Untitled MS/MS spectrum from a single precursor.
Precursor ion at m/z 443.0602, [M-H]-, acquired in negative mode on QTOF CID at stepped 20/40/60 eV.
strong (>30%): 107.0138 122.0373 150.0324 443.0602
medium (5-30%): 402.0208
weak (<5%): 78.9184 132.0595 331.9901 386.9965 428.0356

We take [M-H]-, so the intact neutral weighs 443.0602 + 1.0073 = 444.0675 Da.
Allowing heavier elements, C21H21BrN2O4 fits at -2.2 ppm (RDBE 12).
Fragment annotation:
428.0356 C20H17BrN2O4-, loss of a methyl radical (CH3)
402.0208 C18H15BrN2O4-, loss of C3H5
150.0324 C8H6O3-, loss of C13H14BrN2O
122.0373 C7H6O2-, loss of C14H14BrN2O2
78.9184 Br-, loss of C21H20N2O4; bromide
Conclusion: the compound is C=CCOc1ccc(C(=O)N2CCNC(=O)C2c2ccc(Br)cc2)cc1OC, formula C21H21BrN2O4.
